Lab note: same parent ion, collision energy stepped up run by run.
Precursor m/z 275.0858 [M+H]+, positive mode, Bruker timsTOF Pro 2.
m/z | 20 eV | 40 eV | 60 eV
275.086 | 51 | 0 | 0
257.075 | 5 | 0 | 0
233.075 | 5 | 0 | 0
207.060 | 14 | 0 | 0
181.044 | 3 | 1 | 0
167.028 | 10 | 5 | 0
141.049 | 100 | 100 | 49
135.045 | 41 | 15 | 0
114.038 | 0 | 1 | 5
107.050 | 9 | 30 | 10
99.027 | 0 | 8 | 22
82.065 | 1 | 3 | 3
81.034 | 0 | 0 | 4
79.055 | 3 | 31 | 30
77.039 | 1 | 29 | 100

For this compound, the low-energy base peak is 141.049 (C6H9N2S+) and the high-energy base peak is 77.039 (C6H5+).
Major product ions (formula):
207.060 C10H11N2OS+, 167.028 C7H7N2OS+, 141.049 C6H9N2S+, 135.045 C8H7O2+, 107.050 C7H7O+, 79.055 C6H7+, 77.039 C6H5+
What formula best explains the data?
C14H14N2O2S
What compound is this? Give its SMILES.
C1Cc2nc(NC(=O)C3CC3c3ccco3)sc2C1
